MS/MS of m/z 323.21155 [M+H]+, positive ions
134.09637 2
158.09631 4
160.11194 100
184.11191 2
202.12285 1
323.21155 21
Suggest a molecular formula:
C21H26N2O
What's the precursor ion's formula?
C21H27N2O+
Major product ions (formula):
160.11194 C11H14N+; 158.09631 C11H12N+
In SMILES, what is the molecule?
Cc1ccc(NCC(O)Cn2c(C)c(C)c3ccccc32)cc1C
Instrument:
Orbitrap ID-X
CE:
20% (normalized)
